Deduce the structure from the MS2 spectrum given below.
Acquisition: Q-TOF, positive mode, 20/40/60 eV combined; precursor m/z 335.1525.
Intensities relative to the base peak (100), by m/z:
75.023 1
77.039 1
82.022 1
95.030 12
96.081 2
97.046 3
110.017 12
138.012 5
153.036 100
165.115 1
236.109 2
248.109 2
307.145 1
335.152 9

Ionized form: [M+H]+. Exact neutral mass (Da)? 334.1441. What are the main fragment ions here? 153.036 C8H6FO2+; 95.030 C6H4F+. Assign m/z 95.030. C6H4F+. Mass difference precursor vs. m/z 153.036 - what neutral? C8H14N4O. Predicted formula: C16H19FN4O3. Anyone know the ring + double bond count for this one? 9. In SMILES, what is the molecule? N1(C(=O)c2cc(F)ccc2OC)CCCC(O)(Cn2ccnn2)C1.
